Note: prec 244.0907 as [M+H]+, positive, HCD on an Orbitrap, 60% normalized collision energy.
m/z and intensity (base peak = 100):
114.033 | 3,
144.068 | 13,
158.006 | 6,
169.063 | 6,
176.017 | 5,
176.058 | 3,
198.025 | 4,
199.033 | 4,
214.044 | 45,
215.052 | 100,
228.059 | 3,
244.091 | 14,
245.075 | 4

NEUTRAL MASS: 243.0830
FRAGMENTS: 215.052 C11H9N3S+, 214.044 C11H8N3S+, 199.033 C11H7N2S+, 198.025 C11H6N2S+
FORMULA: C13H13N3S
SMILES: CCCc1nc2c(N)nc3ccccc3c2s1
